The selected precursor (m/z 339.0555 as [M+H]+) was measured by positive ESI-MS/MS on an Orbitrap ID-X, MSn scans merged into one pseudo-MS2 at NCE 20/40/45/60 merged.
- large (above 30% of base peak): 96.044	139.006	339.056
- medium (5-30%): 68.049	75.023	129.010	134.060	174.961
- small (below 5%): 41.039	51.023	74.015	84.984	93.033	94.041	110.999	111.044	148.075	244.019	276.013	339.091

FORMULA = C15H15ClN2O3S
SMILES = O=S(=O)(c1ccccc1Cl)N1CC(COc2cccnc2)C1
